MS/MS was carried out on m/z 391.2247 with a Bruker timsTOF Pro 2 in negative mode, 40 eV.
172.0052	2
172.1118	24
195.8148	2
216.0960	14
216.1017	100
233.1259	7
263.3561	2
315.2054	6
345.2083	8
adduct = [M+HCOO]-
formula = C20H30N2O3
smiles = CCC1C(CO)CCN1C(=O)CNC(=O)c1ccc(C(C)(C)C)cc1
